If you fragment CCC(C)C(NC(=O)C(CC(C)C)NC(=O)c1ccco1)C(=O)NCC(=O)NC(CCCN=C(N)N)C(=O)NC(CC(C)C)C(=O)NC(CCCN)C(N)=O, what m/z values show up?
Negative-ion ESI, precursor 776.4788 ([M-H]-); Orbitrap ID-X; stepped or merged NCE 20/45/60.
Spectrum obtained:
(129.103, 17) <C6H13N2O->
(130.098, 43) <C5H12N3O->
(152.083, 15) <C7H10N3O->
(155.082, 28) <C7H11N2O2->
(165.091, 30) <C8H11N3O->
(187.120, 24) <C7H15N4O2->
(208.145, 98) <C11H18N3O->
(223.108, 13) <C11H15N2O3->
(225.171, 42) <C11H21N4O->
(243.182, 45) <C11H23N4O2->
(282.195, 14) <C13H24N5O2->
(318.182, 21) <C17H24N3O3->
(336.192, 16) <C17H26N3O4->
(339.251, 32)
(357.261, 22) <C16H33N6O3->
(414.283, 19) <C18H36N7O4->
(776.477, 100) <C36H62N11O8->
